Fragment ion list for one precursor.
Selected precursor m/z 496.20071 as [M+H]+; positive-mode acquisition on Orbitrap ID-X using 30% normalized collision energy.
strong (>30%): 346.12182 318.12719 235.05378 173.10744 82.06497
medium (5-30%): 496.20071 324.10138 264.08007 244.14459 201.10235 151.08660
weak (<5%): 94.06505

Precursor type [M+H]+; M(neutral) = 496.20071 - 1.0073 = 495.1934 Da.
formula_candidates=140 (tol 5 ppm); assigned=C25H29N5O4S; error=-1.2 ppm; rdbe=14
Annotated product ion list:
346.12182 C17H20N3O3S+, loss of C8H10N2O
318.12719 C16H20N3O2S+, loss of C9H10N2O2
235.05378 C11H11N2O2S+, loss of C14H19N3O2
173.10744 C11H13N2+, loss of C14H17N3O4S
82.06497 C5H8N+, loss of C20H22N4O4S
This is 1-[(3,5-DIMETHYL-1-PHENYL-1H-PYRAZOL-4-YL)SULFONYL]-N-(4-ACETAMIDOPHENYL)PIPERIDINE-4-CARBOXAMIDE (C25H29N5O4S): CC(=O)Nc1ccc(NC(=O)C2CCN(S(=O)(=O)c3c(C)nn(-c4ccccc4)c3C)CC2)cc1
